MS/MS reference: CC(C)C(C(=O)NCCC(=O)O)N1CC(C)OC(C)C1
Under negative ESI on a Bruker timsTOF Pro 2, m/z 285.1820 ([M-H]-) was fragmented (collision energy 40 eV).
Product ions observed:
INTENSE (over 30%):
169.136, 213.161
MODERATE (5 to 30%):
88.040, 100.077, 112.077, 155.119, 195.151
CCS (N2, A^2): 178.0
